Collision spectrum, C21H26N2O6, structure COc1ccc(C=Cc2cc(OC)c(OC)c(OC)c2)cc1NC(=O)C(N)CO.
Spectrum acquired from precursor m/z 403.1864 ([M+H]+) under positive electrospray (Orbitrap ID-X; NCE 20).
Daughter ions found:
60.0441 [201] | 148.0754 [45] | 316.1545 [1000] | 403.1872 [53]
